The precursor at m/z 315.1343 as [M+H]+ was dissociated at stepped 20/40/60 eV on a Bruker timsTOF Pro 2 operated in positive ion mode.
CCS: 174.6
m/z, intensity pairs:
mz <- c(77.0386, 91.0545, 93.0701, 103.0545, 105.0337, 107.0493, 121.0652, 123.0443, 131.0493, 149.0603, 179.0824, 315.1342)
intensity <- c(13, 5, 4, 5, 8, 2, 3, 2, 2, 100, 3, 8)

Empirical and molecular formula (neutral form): C17H18N2O4. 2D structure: COc1ccc(NC(=O)NCc2cccc3c2OCCO3)cc1. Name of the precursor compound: 1-[(2,3-dihydro-1,4-benzodioxin-5-yl)methyl]-3-(4-methoxyphenyl)urea.
